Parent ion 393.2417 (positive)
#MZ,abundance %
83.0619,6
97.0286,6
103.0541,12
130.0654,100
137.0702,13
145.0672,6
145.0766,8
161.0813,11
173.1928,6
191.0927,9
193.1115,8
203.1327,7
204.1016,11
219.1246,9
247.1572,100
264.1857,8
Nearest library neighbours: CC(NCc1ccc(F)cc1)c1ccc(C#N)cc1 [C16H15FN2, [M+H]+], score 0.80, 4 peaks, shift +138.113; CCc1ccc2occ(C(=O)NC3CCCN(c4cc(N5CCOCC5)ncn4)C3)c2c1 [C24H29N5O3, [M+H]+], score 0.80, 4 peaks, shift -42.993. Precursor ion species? [M+H]+. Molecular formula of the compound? C22H28N6O. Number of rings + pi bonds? 12. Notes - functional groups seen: secondary amine, benzene ring, indole, piperidine, morpholine, pyrimidine. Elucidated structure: c1cc(CNC2CCCN(c3cc(N4CCOCC4)ncn3)C2)c2cc[nH]c2c1. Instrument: Bruker timsTOF Pro 2. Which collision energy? 60 eV. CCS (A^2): 198.2.
